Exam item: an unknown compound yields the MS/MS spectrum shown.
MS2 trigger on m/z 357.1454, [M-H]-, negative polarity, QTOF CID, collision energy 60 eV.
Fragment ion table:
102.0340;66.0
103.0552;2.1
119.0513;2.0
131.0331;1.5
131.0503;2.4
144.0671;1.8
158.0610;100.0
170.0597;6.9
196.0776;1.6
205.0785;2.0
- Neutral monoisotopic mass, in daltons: 358.1529
- Molecular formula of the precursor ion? C19H21N2O5-
- Fragmentation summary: 170.0597 C11H8NO-; 158.0610 C10H8NO-; 102.0340 C7H4N-
- Fragment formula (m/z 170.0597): C11H8NO-
- Which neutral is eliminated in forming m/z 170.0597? C8H13NO4
- Formula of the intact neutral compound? C19H22N2O5
- double_bond_equivalents: 10
- What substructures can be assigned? carboxylic acid, amide, benzene ring, morpholine
- Please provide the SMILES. Cc1nc(CCC(=O)N2CCOC(CC(=O)O)C2)oc1-c1ccccc1
